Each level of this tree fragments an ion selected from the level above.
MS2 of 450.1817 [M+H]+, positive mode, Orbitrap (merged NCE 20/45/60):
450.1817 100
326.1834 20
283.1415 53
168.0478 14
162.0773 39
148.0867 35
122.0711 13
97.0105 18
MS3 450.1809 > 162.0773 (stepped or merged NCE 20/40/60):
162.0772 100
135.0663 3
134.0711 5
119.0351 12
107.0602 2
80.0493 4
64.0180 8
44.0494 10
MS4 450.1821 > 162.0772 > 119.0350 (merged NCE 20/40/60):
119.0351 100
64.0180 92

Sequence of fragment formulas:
C21H24N9OS+ -(C14H16N4OS)-> C7H8N5+ -(C2H5N)-> C5H3N4+
1. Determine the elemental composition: C21H23N9OS
2. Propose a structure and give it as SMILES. O=C(Cc1cccs1)NCCn1ncc2c(N3CCN(c4ncccn4)CC3)ncnc21
